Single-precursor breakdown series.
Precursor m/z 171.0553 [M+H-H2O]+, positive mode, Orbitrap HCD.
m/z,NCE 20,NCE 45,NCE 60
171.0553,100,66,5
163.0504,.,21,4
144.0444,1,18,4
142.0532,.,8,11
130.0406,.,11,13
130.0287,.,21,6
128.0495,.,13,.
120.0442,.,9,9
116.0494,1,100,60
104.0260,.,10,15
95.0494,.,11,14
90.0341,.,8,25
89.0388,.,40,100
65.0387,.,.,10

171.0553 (C10H7N2O+) dominates at low energy and 89.0388 (C7H5+) at high energy.
{"formula": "C10H8N2O2", "name": "2-(1H-pyrazol-1-yl)benzoic acid", "smiles": "C(=O)(O)c1ccccc1-n1cccn1"}
